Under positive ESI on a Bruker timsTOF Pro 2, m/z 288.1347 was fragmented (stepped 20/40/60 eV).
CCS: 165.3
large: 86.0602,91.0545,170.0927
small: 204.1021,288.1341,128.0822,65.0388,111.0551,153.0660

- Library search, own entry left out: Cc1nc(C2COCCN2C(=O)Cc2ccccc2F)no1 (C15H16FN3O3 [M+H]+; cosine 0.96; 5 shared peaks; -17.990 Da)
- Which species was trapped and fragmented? [M+H]+
- Molecule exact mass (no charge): 287.1270
- Which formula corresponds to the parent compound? C15H17N3O3
- Formula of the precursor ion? C15H18N3O3+
- Note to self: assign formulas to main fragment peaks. 204.1021 C12H14NO2+; 170.0927 C7H12N3O2+; 91.0545 C7H7+; 86.0602 C4H8NO+
- Structure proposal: Cc1nc(C2COCCN2C(=O)Cc2ccccc2)no1
